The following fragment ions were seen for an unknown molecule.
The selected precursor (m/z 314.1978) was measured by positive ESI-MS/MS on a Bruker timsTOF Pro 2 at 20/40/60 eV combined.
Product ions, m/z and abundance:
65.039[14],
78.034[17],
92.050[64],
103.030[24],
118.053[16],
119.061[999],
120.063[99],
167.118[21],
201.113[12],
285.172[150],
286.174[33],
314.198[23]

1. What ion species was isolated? [M+H]+
2. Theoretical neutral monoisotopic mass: 313.1903
3. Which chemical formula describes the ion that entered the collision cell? C17H24N5O+
4. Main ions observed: 285.172 C16H21N4O+, 119.061 C7H7N2+, 92.050 C6H6N+
5. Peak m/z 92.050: C6H6N+
6. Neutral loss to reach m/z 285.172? CH3N
7. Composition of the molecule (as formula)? C17H23N5O
8. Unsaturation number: 9
9. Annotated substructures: secondary amine, nitrile, pyrazole
10. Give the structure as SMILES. Cn1cc(CNCC2CCCOC2c2ccnn2C)cc1C#N
